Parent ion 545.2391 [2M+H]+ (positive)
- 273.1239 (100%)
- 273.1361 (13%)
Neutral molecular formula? C15H16N2O3
Note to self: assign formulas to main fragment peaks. 273.1239 C15H17N2O3+
Equivalents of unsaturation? 9
Q: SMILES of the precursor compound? O=C(O)CC1CCCN1C(=O)c1ccc2[nH]ccc2c1
MS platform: Bruker timsTOF Pro 2
CE: 20 eV
CCS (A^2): 221.6
